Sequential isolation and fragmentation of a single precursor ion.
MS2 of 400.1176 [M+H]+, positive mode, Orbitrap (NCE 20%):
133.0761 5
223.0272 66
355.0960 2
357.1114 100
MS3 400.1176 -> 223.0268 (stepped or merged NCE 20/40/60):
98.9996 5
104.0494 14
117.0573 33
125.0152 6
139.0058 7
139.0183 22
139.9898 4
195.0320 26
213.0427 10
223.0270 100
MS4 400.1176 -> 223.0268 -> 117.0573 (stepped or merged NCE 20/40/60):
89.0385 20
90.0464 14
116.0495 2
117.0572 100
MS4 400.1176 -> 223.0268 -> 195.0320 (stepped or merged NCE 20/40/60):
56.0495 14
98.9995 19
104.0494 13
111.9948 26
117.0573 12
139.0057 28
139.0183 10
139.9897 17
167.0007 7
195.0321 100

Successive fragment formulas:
C19H19ClN5O3+ -(C9H11N3O)-> C10H8ClN2O2+ -(C2HClNO2)-> C8H7N+
C19H19ClN5O3+ -(C9H11N3O)-> C10H8ClN2O2+ -(CO)-> C9H8ClN2O+
Formula	C19H18ClN5O3
Smiles	NC(=O)N1CCc2cc(NC(=O)c3cc(N4CCNC4=O)ccc3Cl)ccc21
